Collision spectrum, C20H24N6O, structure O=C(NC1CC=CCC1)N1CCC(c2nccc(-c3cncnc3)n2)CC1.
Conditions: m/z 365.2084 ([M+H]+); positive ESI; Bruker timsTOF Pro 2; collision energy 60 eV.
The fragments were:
Abundant (> 30 %): 225.1142 197.0827 209.0827 210.0901 196.0749 169.0640. Less abundant (5–30 %): 199.0982 170.0712 183.0796 223.0980 185.0827 240.1251 143.0602 195.0667 159.0669 182.0728.
